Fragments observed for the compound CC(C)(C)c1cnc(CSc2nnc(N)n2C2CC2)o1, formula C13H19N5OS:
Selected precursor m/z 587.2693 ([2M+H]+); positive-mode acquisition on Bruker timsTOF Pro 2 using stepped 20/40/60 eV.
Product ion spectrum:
94.0673[0.02]
96.0816[0.27]
138.0925[0.24]
294.1381[1.00]
